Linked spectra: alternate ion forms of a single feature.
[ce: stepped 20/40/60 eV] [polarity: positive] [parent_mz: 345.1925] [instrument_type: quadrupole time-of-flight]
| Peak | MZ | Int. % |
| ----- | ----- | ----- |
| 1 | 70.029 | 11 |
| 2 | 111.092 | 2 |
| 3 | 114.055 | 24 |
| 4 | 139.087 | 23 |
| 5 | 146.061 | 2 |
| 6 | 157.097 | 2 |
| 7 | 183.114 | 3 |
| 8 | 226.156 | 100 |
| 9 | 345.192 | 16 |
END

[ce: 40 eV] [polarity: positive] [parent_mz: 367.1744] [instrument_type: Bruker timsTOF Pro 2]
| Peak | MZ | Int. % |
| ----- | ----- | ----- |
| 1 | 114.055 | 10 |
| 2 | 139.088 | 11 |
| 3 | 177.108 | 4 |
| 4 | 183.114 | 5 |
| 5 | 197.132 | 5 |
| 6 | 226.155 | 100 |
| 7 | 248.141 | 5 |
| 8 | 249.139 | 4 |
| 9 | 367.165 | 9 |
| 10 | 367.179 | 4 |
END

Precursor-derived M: 344.1852 from 345.1925 as [M+H]+; 344.1852 from 367.1744 as [M+Na]+.
1. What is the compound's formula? C18H24N4O3
2. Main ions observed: from the [M+H]+ precursor, 226.156 C11H20N3O2+, 183.114 C9H15N2O2+, 139.087 C7H11N2O+, 114.055 C5H8NO2+, 70.029 C3H4NO+
3. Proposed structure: CC(c1nc2ccccc2o1)N1CCN(C(=O)N2CCOCC2)CC1
4. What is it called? 2-{1-[4-(morpholine-4-carbonyl)piperazin-1-yl]ethyl}-1,3-benzoxazole
